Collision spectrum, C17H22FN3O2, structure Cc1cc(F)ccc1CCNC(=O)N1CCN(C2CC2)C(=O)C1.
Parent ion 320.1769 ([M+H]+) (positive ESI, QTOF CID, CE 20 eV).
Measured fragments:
84.081   4 [C5H10N+]; 96.081   2 [C6H10N+]; 113.108   100 [C6H13N2+]; 137.076   6 [C9H10F+]; 139.087   11; 141.104   19 [C7H13N2O+]; 292.182   4 [C16H23FN3O+]; 320.178   12 [C17H23FN3O2+]
Ion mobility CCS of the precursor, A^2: 170.3
